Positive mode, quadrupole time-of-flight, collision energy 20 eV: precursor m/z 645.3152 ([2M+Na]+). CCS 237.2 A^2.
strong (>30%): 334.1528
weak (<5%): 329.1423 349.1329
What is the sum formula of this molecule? C18H21N3O2. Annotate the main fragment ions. 334.1528 C18H21N3NaO2+.
